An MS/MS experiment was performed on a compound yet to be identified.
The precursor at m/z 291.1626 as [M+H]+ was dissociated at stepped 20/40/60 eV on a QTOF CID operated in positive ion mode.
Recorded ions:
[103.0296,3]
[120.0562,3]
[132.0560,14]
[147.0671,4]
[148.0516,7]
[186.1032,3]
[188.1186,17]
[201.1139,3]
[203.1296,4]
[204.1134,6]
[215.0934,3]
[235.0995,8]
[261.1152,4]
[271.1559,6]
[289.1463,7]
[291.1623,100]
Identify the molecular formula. C15H19FN4O
Canonical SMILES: CC(C)(F)c1nc(-c2ccc(N3CCCCC3)nc2)no1
